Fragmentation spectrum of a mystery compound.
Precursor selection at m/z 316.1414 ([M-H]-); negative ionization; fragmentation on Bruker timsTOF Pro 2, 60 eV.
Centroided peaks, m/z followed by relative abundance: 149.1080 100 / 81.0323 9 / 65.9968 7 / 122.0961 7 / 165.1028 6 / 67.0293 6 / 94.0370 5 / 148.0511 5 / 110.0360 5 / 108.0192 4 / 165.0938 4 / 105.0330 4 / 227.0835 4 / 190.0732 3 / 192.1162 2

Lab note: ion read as [M-H]-, so M = 316.1414 + 1.0073 = 317.1487 Da.
Within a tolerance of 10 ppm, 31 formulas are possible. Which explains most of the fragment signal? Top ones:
C15H19N5O3 -0.4 ppm, 100%
C9H20N9O2P +2.9 ppm, 97%
C12H20FN5O4 -4.0 ppm, 98%
C13H24N3O4P -5.6 ppm, 100%
Result: C15H19N5O3 (-0.4 ppm, RDBE 9). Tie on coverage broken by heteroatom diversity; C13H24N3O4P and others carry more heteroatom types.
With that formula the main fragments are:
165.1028 C9H13N2O-, loss of C6H5N3O2
149.1080 C9H13N2-, loss of C6H5N3O3
148.0511 C7H6N3O-, loss of C8H12N2O2
110.0360 C4H4N3O-, loss of C11H14N2O2
108.0192 C4H2N3O-, loss of C11H16N2O2
67.0293 C3H3N2-, loss of C12H15N3O3
Structural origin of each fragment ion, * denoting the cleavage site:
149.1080 *c1cnn(C2CCCCC2)c1
Compound: C1CCCC(n2cc(C(=O)Nc3ccn(CC(=O)O)n3)cn2)C1; Formula: C15H19N5O3
